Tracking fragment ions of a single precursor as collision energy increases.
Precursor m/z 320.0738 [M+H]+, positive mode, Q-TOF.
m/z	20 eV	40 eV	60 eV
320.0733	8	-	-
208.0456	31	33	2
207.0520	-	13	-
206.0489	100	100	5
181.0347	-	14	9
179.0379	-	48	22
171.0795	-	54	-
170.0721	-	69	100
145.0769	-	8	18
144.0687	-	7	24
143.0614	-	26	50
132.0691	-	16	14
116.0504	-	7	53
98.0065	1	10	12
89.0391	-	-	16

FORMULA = C14H14ClN5S
SMILES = Cc1ccc(CNCc2cncs2)c(-n2cc(Cl)cn2)n1
